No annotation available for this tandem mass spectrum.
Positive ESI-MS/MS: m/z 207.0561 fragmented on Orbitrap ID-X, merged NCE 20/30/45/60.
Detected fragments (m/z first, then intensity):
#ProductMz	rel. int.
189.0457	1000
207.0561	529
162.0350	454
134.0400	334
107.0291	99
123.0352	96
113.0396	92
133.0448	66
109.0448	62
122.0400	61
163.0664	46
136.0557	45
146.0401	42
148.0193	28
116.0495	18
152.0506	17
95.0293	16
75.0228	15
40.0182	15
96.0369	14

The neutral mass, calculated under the [M+H]+ assumption, is 207.0561 - 1.0073 = 206.0488 Da.
The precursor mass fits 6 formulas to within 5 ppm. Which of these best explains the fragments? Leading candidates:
C10H7FN2O2 -1.6 ppm, 100%
C5H8ClFN6 +2.5 ppm, 2%
C13H6N2O +3.9 ppm, 2%
C11H11O2P -4.1 ppm, 1%
C12H11ClO -4.9 ppm, 1%
Assigning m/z 109.0448 as C7H6F+ works for C10H7FN2O2; the same peak has no subformula in C13H6N2O.
Best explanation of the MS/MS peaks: C10H7FN2O2 (-1.6 ppm, RDBE 8).
With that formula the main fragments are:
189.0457 C10H6FN2O+, loss of water (H2O)
163.0664 C9H8FN2+, loss of carbon dioxide (CO2)
146.0401 C9H5FN+, loss of CH3NO2
109.0448 C7H6F+, loss of C3H2N2O2; fluorobenzyl
In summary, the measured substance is O=C(O)c1cn[nH]c1-c1ccc(F)cc1, of composition C10H7FN2O2.
